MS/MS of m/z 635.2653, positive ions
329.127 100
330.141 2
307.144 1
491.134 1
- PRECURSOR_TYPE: [2M+Na]+
- If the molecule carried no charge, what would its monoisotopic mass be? 306.1380
- State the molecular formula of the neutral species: C16H19FN2O3
- MS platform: Bruker timsTOF Pro 2
- Energy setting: 20 eV
- CCS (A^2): 239.8
